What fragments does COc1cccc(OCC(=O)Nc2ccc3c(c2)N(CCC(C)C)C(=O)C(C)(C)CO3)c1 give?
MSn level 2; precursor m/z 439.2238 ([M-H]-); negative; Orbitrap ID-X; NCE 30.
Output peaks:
[{122.0606, 70} <C7H8NO-> / {123.0447, 419} <C7H7O2-> / {204.0901, 89} <C11H12N2O2-> / {205.0738, 185} / {231.0769, 497} <C12H11N2O3-> / {246.1125, 80} <C14H16NO3-> / {276.1601, 58} / {310.1320, 999} <C18H18N2O3-> / {368.1379, 827} <C20H20N2O5-> / {381.2182, 222} <C23H29N2O3-> / {439.2244, 252} <C25H31N2O5->]
